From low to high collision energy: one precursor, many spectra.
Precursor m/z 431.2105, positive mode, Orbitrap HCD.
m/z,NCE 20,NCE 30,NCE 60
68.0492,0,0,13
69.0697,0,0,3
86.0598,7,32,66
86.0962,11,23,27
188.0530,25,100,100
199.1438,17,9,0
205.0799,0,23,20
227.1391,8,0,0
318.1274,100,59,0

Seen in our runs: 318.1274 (C16H20N3O2S+) tops the low-energy scan, 188.0530 (C11H10NS+) tops the high-energy scan.
Q: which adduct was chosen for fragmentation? [M+H]+
Interpreted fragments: 318.1274 C16H20N3O2S+, 205.0799 C11H13N2S+, 199.1438 C10H19N2O2+, 188.0530 C11H10NS+, 86.0962 C5H12N+, 86.0598 C4H8NO+, 68.0492 C4H6N+
What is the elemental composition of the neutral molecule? C22H30N4O3S
Predicted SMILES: Cc1ncsc1-c1ccc(CNC(=O)C2CC(O)CN2C(=O)C(N)C(C)(C)C)cc1
